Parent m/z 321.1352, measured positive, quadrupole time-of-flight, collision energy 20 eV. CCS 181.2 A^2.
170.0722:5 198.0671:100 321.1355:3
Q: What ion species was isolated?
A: [M+H]+
Q: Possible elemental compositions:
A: C12H21ClF4N2O (+0.2 ppm), C18H16N4O2 (+1.9 ppm), C13H24F4S2 (+7.4 ppm), C15H26ClO3P (-9.0 ppm), C9H23F2N4O2PS (+9.9 ppm); 51 CHNOPSFCl formulas within 10 ppm
Q: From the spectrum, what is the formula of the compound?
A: C18H16N4O2
Q: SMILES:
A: COc1ccccc1NC(=O)c1cccc(Nc2cnccn2)c1
Q: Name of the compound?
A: N-(2-methoxyphenyl)-3-[(pyrazin-2-yl)amino]benzamide
